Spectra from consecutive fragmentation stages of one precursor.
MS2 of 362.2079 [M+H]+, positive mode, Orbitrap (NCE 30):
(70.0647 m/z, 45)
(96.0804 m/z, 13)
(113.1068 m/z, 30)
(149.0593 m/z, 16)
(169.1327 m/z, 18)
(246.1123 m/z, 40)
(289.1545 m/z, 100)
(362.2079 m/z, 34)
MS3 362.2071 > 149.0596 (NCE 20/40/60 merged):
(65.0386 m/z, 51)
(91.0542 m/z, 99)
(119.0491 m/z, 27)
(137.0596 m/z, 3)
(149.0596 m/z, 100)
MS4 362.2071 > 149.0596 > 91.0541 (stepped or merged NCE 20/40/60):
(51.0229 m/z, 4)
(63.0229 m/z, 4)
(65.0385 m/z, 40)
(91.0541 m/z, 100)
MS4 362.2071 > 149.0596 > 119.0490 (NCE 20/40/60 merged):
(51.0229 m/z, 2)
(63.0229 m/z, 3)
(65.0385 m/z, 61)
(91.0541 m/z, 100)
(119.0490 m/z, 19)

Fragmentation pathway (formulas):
C19H28N3O4+ -(C10H19N3O2)-> C9H9O2+ -(C2H2O2)-> C7H7+
C19H28N3O4+ -(C10H19N3O2)-> C9H9O2+ -(CH2O)-> C8H7O+
Question: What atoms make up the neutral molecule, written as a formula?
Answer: C19H27N3O4
Question: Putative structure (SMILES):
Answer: CC(C(=O)NC1CCN(CC(=O)N(C)C)CC1)c1ccc2c(c1)OCO2
